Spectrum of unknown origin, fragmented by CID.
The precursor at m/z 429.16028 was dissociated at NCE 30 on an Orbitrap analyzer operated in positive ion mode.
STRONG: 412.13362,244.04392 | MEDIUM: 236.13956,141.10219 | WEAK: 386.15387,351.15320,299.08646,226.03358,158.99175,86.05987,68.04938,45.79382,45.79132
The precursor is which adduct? [M+H]+
Neutral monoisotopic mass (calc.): 428.1530
Which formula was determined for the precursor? C18H26FN4O5S+
Key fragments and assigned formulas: 412.13362 C18H23FN3O5S+; 244.04392 C10H11FNO3S+; 141.10219 C7H13N2O+
What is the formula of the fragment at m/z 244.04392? C10H11FNO3S+
Losses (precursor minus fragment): H3N (ammonia) to 412.13362
Candidate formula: C18H25FN4O5S
Degrees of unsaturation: 8
Predicted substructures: amide, alcohol, sulfonamide, urea, benzene ring, piperidine, pyrrolidine
Annotated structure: NC(=O)N1CCCC(CNC(=O)C2CC(O)CN2S(=O)(=O)c2ccc(F)cc2)C1
